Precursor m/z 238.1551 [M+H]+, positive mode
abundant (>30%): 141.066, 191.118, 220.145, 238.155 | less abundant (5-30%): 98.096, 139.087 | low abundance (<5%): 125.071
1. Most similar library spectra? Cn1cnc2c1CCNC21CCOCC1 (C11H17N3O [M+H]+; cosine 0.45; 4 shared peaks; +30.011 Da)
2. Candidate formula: C12H19N3O2
3. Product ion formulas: 220.145 C12H18N3O+; 191.118 C11H15N2O+; 141.066 C6H9N2O2+
4. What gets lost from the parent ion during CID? H2O (water) to 220.145
5. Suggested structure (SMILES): C1(O)CC2(CCNCC2)Oc2cn(CC)nc21
6. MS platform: Orbitrap ID-X
7. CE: 20% (normalized)
